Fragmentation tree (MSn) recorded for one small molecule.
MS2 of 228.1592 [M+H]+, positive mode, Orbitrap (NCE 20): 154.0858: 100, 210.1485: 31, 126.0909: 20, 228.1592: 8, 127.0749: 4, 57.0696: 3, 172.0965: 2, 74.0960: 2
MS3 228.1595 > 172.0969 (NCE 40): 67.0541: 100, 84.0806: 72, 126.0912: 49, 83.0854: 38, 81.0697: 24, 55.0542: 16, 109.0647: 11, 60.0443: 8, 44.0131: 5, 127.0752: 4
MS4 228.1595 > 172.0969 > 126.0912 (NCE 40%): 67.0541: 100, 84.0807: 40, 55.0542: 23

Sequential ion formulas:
C12H22NO3+ -(C4H8)-> C8H14NO3+ -(CH2O2)-> C7H12NO+
Formula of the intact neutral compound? C12H21NO3. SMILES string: CC(C)(C)NC(=O)CC1(C(=O)O)CCCC1.
